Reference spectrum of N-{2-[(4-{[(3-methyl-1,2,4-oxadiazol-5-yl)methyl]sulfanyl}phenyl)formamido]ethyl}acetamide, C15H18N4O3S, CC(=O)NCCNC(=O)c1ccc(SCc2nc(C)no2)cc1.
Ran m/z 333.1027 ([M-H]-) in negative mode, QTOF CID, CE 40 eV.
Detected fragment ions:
108.0040: 19 [C6H4S-]
109.0123: 6 [C6H5S-]
121.0118: 4 [C7H5S-]
122.0199: 28 [C7H6S-]
135.9991: 11
152.0177: 3 [C7H6NOS-]
164.0178: 100 [C8H6NOS-]
178.0335: 9 [C9H8NOS-]
195.0603: 3 [C9H11N2OS-]
237.0697: 5 [C11H13N2O2S-]
CCS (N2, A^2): 186.2
